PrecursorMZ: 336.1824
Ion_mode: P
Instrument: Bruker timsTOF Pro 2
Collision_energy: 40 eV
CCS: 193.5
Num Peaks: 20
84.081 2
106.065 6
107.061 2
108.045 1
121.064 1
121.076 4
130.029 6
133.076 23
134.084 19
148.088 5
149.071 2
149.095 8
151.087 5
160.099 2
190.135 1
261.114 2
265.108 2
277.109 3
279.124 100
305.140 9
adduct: [M+H]+
formula: C19H21N5O
fragments: 279.124 C16H15N4O+, 134.084 C8H10N2+, 133.076 C8H9N2+
smiles: CN1CCN(c2ccc(CNC(=O)c3ccc(C#N)cc3)cn2)CC1
